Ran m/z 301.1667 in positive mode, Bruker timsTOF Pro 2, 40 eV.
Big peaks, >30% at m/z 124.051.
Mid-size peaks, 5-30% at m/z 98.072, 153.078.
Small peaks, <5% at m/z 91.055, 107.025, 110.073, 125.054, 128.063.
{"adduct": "[M+H]+", "candidate_formulas": "C16H20N4O2 (+2.7 ppm), C14H25N2O3P (-2.9 ppm), C10H22F2N4O4 (-5.0 ppm); 25 CHNOPSFCl formulas within 10 ppm", "formula": "C16H20N4O2", "fragments": "153.078 C6H9N4O+; 124.051 C5H6N3O+; 98.072 C4H8N3+", "groups": "amide, benzene ring, pyrazole", "smiles": "Cn1ncc(C(=O)NCC2CCOC2c2ccccc2)c1N"}
